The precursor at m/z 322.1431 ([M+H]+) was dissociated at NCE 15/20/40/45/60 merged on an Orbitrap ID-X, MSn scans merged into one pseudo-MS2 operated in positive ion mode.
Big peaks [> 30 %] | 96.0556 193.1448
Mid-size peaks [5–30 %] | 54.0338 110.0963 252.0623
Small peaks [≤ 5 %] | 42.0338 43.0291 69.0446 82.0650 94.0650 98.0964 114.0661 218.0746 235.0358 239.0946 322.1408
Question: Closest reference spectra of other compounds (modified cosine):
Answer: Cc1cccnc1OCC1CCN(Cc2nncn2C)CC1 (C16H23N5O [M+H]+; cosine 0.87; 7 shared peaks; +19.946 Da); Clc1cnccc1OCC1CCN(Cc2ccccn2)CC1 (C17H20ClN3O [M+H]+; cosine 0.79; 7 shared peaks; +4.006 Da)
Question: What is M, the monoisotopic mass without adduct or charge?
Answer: 321.1356
Question: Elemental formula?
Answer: C15H20ClN5O
Question: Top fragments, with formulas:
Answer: 239.0946 C12H16ClN2O+, 193.1448 C10H17N4+, 110.0963 C7H12N+, 96.0556 C4H6N3+, 82.0650 C5H8N+, 54.0338 C3H4N+
Question: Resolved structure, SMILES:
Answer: Cn1ncnc1CN1CCC(COc2ccncc2Cl)CC1
